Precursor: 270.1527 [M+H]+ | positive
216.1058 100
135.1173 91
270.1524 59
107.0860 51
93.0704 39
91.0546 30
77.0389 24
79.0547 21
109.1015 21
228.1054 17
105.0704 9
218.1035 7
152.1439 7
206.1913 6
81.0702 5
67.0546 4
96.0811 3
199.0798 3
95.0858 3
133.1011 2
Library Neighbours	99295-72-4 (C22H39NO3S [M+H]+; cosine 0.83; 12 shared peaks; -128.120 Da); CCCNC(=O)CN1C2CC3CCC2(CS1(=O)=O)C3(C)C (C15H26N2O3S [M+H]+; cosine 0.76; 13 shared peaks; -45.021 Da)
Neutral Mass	269.1449
Formula	C14H23NO2S
Fragments	216.1058 C10H18NO2S+; 135.1173 C10H15+; 109.1015 C8H13+; 107.0860 C8H11+; 93.0704 C7H9+; 91.0546 C7H7+; 79.0547 C6H7+; 77.0389 C6H5+
Smiles	CC1(C)C2CCC13CS(=O)(=O)N(CC1CC1)C3C2
Instrument	Bruker timsTOF Pro 2
Collision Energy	20/40/60 eV combined
Ccs	155.1
